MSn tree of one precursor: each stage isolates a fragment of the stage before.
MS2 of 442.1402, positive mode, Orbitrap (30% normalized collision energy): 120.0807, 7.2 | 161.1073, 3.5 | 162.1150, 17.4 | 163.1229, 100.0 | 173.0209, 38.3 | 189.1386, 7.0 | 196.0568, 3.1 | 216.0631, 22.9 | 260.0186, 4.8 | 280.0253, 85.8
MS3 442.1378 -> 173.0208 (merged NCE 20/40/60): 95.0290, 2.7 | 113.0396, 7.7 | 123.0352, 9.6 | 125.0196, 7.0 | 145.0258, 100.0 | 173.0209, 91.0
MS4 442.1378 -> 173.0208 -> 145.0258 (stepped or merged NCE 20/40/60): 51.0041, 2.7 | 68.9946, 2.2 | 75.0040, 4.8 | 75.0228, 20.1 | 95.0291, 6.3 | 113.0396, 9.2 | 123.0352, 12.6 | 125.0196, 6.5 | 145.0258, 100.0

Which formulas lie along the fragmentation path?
C20H23F3N3O3S+ -(C12H19N3O2S)-> C8H4F3O+ -(CO)-> C7H4F3+
ADDUCT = [M+H]+
FORMULA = C20H22F3N3O3S
SMILES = O=C(NCCS(=O)(=O)N1CCN(c2ccccc2)CC1)c1ccccc1C(F)(F)F
